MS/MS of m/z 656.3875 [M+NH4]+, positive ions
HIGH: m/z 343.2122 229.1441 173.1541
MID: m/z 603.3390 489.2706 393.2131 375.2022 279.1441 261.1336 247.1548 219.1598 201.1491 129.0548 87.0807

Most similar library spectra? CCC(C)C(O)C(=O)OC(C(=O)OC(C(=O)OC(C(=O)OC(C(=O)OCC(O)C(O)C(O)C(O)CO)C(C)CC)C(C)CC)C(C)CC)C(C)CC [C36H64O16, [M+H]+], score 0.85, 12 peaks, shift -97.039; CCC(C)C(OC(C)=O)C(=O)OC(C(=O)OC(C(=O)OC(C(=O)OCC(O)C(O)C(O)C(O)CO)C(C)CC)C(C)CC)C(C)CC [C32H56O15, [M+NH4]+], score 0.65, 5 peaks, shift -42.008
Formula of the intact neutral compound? C30H54O14
Label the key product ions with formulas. 343.2122 C18H31O6+, 229.1441 C12H21O4+, 173.1541 C10H21O2+
What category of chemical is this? Depsipeptides
Any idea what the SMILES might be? CCC(C)C(O)C(=O)OC(C(=O)OC(C(=O)OC(C(=O)OCC(O)C(O)C(O)C(O)CO)C(C)CC)C(C)CC)C(C)CC
Instrument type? Orbitrap ID-X
Which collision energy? NCE 20%
